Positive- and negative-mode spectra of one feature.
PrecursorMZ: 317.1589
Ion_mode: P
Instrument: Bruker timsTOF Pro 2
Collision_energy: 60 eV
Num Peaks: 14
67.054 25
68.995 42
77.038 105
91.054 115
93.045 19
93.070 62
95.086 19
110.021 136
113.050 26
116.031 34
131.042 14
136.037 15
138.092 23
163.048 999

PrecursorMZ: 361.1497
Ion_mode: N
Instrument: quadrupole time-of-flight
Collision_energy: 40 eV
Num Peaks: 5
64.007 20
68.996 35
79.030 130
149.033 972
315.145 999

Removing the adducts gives 316.1516 from 317.1589 as [M+H]+; 316.1515 from 361.1497 as [M+HCOO]-.
- Formula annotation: C14H19F3N4O
- Determine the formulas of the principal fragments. from the [M+HCOO]- precursor, 315.145 C14H18F3N4O-, 149.033 C5H4F3N2-, 79.030 C4H3N2-, 68.996 CF3-
- Resolved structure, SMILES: Cn1nc(C(F)(F)F)cc1CNC(=O)C1CC2CC(N)C2C1
